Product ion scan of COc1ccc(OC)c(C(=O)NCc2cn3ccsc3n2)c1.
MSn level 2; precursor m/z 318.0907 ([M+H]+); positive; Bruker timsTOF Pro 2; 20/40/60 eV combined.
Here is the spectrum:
77.0388 13 C6H5+
107.0496 7 C7H7O+
111.0016 15
122.0368 15
137.0174 100 C6H5N2S+
150.0318 8
165.0554 68 C9H9O3+
318.0912 21 C15H16N3O3S+
Ion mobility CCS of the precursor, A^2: 175.1
